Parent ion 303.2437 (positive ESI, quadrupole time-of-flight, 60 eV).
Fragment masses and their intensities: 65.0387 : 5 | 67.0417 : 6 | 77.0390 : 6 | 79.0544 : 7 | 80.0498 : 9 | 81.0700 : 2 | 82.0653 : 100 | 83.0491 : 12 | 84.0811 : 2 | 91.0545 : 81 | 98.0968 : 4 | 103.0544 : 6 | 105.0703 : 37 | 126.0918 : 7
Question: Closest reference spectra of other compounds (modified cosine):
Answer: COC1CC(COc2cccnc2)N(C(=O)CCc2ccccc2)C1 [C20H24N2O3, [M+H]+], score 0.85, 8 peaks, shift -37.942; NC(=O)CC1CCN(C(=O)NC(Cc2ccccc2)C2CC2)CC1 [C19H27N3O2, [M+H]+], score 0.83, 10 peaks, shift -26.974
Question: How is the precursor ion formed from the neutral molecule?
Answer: [M+H]+
Question: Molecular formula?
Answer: C19H30N2O
Question: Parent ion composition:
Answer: C19H31N2O+
Question: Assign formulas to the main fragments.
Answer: 105.0703 C8H9+, 91.0545 C7H7+, 83.0491 C5H7O+, 82.0653 C5H8N+, 80.0498 C5H6N+
Question: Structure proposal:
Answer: N1CCC(CC(=O)NC(Cc2ccccc2)C(C)(C)C)CC1
